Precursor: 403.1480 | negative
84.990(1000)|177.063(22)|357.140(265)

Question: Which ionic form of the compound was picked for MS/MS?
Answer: [M+HCOO]-
Question: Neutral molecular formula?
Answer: C17H21F3N2O3
Question: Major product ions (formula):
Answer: 357.140 C17H20F3N2O3-, 84.990 CF3O-
Question: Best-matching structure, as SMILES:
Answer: O=C(NC1CCCC1N1CCC(O)C1)c1cccc(OC(F)(F)F)c1
Question: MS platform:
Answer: Bruker timsTOF Pro 2
Question: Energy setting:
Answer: 40 eV
Question: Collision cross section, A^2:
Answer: 190.8
